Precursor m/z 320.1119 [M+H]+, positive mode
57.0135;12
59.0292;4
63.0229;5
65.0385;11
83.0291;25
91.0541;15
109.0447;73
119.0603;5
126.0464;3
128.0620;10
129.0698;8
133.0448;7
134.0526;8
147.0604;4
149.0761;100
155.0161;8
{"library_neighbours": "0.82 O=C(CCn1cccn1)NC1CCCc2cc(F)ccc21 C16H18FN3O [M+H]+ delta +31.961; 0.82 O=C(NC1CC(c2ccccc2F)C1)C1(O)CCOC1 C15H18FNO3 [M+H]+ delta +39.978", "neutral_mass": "319.1042", "formula": "C17H18FNO2S", "precursor_ion": "C17H19FNO2S+", "diagnostic_ions": "109.0447 = fluorobenzyl; 91.0541 = benzyl/tropylium", "smiles": "Cc1ccc(S(=O)(=O)N2CCCC2c2ccc(F)cc2)cc1", "name": "Ro 67-7476", "instrument": "Orbitrap ID-X, MSn scans merged into one pseudo-MS2", "collision_energy": "stepped or merged NCE 15/20/30/40/60"}
